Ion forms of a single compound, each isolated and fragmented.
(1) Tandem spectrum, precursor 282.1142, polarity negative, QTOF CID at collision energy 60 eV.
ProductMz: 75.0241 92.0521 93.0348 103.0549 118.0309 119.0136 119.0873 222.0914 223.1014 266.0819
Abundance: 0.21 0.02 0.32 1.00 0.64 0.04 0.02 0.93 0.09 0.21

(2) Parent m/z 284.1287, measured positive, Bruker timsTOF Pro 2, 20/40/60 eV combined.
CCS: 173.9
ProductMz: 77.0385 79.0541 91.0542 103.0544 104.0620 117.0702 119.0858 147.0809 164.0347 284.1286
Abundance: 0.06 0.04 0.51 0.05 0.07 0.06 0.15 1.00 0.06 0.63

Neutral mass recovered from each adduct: 283.1215 from 282.1142 as [M-H]-, 283.1214 from 284.1287 as [M+H]+.
{"formula": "C17H17NO3", "fragments": "from the [M-H]- precursor, 222.0914 C15H12NO-; 118.0309 C7H4NO-; 103.0549 C8H7-; 93.0348 C6H5O-; 75.0241 C6H3-", "smiles": "CC(C)c1ccc(C(=O)Nc2ccc(C(=O)O)cc2)cc1"}
